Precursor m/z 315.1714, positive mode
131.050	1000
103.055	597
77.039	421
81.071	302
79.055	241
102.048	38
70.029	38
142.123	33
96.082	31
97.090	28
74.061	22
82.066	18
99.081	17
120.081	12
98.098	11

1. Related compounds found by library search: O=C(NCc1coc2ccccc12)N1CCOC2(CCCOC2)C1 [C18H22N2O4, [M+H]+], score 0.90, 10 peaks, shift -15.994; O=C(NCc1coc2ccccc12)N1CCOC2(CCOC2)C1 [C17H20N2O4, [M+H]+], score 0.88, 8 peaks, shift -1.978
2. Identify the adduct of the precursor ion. [M+H]+
3. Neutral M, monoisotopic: 314.1630
4. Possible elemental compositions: C8H23FN8O2S (-2.4 ppm), C17H27ClO3 (-2.4 ppm), C18H22N2O3 (+3.4 ppm), C23H22O (-9.4 ppm); 36 CHNOPSFCl formulas within 10 ppm
5. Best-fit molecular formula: C18H22N2O3
6. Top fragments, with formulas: 131.050 C9H7O+; 103.055 C8H7+; 77.039 C6H5+
7. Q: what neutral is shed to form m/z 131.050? C9H16N2O2
8. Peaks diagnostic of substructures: 77.039 = phenyl
9. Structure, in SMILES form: O=C(NCc1coc2ccccc12)N1CCOC2(CCCC2)C1
10. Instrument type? Bruker timsTOF Pro 2
11. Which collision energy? 60 eV
12. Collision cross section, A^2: 175.2
